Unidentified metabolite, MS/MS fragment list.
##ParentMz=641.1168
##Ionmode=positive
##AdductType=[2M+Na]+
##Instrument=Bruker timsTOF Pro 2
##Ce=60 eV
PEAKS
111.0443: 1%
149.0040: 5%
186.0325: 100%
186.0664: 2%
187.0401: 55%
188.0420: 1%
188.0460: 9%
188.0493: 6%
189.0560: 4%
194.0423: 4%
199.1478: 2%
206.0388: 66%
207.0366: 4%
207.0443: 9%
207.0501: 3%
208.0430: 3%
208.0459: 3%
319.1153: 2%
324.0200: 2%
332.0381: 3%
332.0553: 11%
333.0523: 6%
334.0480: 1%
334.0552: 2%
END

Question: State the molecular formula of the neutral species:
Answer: C15H13F2NO2S
Question: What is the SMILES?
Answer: c1ccc(S(=O)CCNC(=O)c2cccc(F)c2F)cc1
Question: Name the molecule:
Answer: N-[2-(benzenesulfinyl)ethyl]-2,3-difluorobenzamide
